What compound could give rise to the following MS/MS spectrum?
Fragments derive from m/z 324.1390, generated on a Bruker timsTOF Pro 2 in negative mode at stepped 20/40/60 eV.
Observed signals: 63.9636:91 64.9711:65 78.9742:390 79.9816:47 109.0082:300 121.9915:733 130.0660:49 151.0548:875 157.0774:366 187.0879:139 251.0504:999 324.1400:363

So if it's [M-H]-, the molecule itself is 324.1390 + 1.0073 = 325.1463 Da.
We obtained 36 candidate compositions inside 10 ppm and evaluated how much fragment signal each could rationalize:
C15H23N3O3S +0.8 ppm, 93%
C12H24FN3O4S -2.7 ppm, 79%
C9H24N7O2PS +4.0 ppm, 73%
C14H28ClNO3S -4.8 ppm, 70%
C15H23N3O3S accounts for the largest share of fragment intensity and is selected (+0.8 ppm, RDBE 6).
Explained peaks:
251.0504 C11H11N2O3S-, loss of C4H11N
187.0879 C11H11N2O-, loss of C4H11NO2S
157.0774 C10H9N2-, loss of C5H13NO3S
151.0548 C4H11N2O2S-, loss of C11H11NO
121.9915 C2H4NO3S-, loss of C13H18N2
78.9742 HNO2S-, loss of C15H21N2O
63.9636 O2S-, loss of C15H22N3O
Everything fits CC(C)N(C)S(=O)(=O)NC(CO)Cc1c[nH]c2ccccc12, a C15H23N3O3S molecule.
